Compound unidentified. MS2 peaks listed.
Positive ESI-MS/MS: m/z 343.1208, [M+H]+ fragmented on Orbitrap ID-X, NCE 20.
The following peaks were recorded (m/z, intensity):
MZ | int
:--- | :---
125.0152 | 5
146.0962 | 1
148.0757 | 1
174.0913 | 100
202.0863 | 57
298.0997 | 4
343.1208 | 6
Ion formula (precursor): C19H20ClN2O2+. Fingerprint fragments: 125.0152 = chlorobenzyl. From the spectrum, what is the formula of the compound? C19H19ClN2O2. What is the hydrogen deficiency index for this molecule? 11. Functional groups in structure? amide; lactam; benzene ring; aryl chloride. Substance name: N-[(2-CHLOROPHENYL)METHYL]-2-(3,3-DIMETHYL-2-OXO-2,3-DIHYDRO-1H-INDOL-1-YL)ACETAMIDE. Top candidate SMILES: c1cccc(Cl)c1CNC(=O)CN1C(=O)C(C)(C)c2ccccc21.
